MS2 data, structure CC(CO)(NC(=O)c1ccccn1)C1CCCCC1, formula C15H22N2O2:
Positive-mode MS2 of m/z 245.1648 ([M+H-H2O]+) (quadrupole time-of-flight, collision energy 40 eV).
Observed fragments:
# Product m/z	rel_int
67.0542	9
78.0344	77
79.0549	23
81.0703	76
83.0858	6
105.0452	100
106.0294	20
123.0563	3
123.1190	3
148.1125	2
CCS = 156.3
